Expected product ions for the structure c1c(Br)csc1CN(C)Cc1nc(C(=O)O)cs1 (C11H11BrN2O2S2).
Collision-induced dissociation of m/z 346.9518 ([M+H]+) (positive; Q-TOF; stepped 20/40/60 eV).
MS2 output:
	96.0038;7 C5H4S+
	174.9216;100 C5H4BrS+
	185.0386;3 C7H9N2O2S+
	217.9636;5 C7H9BrNS+
Collision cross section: 167.9
